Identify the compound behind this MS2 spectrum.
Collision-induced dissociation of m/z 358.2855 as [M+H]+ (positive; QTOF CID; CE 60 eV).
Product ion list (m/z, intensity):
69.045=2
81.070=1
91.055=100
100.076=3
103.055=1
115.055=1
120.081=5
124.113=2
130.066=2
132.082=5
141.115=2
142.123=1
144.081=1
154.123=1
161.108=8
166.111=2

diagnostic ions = 91.055 = benzyl/tropylium
formula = C22H35N3O
groups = amide, secondary amine, tertiary amine, benzene ring, pyrrolidine
smiles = CN(C)C(=O)C1(CNC2CN(Cc3ccccc3)C(C)(C)C2)CCCC1
